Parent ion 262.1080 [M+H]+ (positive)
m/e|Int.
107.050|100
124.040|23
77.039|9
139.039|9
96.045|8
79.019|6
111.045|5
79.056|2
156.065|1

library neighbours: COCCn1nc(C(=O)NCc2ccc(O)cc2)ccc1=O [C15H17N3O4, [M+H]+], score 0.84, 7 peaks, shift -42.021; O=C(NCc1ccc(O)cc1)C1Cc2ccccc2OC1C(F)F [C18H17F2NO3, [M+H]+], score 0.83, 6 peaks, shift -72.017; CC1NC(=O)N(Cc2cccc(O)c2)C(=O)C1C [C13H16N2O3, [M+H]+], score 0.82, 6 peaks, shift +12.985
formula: C14H15NO4
precursor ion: C14H16NO4+
fragments: 139.039 C7H7O3+; 124.040 C6H6NO2+; 107.050 C7H7O+; 96.045 C5H6NO+; 77.039 C6H5+
diagnostic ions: 107.050 = hydroxybenzyl, 77.039 = phenyl
name: N-[(4-hydroxyphenyl)methyl]-5-(methoxymethyl)furan-2-carboxamide
smiles: COCc1ccc(C(=O)NCc2ccc(O)cc2)o1
instrument: Bruker timsTOF Pro 2
collision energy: 40 eV
ccs: 163.9
